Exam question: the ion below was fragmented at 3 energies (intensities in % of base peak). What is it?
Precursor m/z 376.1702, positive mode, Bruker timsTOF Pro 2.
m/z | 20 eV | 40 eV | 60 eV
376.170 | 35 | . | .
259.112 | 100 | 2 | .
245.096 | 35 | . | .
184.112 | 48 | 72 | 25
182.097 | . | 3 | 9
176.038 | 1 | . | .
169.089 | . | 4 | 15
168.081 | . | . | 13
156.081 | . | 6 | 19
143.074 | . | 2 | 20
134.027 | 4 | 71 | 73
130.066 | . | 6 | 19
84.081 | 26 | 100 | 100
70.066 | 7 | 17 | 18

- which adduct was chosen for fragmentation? [M+H]+
- Which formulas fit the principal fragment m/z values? 245.096 C10H17N2O3S+; 184.112 C13H14N+; 168.081 C12H10N+; 156.081 C11H10N+; 143.074 C10H9N+; 134.027 C4H8NO2S+; 130.066 C9H8N+; 84.081 C5H10N+
- Identify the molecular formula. C19H25N3O3S
- Any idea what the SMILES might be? O=C(CCN1CCCS1(=O)=O)N1CCCCC1c1cc2ccccc2[nH]1
